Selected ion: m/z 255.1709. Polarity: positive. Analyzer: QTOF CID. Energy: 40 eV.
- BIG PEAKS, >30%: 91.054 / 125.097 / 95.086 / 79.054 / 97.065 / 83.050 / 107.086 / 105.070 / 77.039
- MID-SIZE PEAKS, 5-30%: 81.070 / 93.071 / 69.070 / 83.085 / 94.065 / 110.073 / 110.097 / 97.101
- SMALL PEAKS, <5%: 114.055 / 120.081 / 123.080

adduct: [M+H]+
neutral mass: 254.1630
candidate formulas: C10H23FN2O4 (-2.2 ppm), C13H22N2O3 (+2.3 ppm), C8H23ClN6O (+5.7 ppm), C7H23N6O2P (+6.3 ppm), C13H25ClF2 (+9.2 ppm); 8 CHNOPSFCl formulas within 10 ppm
formula: C13H22N2O3
rdbe: 4
smiles: COC(=O)N1CC(NC2C3CCOC3C2(C)C)C1
